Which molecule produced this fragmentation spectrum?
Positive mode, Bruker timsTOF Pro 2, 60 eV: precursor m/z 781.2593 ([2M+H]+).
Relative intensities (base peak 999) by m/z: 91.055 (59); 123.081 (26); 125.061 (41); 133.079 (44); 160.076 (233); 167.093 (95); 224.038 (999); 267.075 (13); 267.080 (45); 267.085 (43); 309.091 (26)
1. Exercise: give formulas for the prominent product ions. 224.038 C10H10NO3S+, 160.076 C10H10NO+, 91.055 C7H7+
2. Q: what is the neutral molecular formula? C19H22N2O5S
3. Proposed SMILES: Cc1ccc(C2COCCN2S(=O)(=O)c2ccc3c(c2)CCCC(=O)N3)o1
4. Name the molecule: 7-{[3-(5-methylfuran-2-yl)morpholin-4-yl]sulfonyl}-2,3,4,5-tetrahydro-1H-1-benzazepin-2-one
